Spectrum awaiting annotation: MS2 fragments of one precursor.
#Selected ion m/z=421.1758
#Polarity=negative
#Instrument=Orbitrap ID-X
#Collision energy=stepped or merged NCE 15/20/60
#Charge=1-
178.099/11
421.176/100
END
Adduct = [M+Cl]-
Formula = C19H26N6O3
Smiles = c1cc(N2CCOCC2)ncc1NC(=O)NC1CCCOC1c1cnn(C)c1
